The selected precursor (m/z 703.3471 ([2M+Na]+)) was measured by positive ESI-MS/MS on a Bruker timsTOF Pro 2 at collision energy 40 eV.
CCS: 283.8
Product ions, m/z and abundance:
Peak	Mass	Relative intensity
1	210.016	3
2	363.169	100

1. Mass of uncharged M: 340.1787
2. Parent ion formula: C40H48N4NaO6+
3. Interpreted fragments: 363.169 C20H24N2NaO3+
4. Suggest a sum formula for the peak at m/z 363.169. C20H24N2NaO3+
5. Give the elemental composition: C20H24N2O3
6. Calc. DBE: 10
7. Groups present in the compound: amide, pyridine, piperidine, furan
8. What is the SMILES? O=C(c1ccc(-c2ccco2)[nH]c1=O)N1CCC2(CCCCC2)CC1
9. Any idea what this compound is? 3-{3-azaspiro[5.5]undecane-3-carbonyl}-6-(furan-2-yl)-1,2-dihydropyridin-2-one
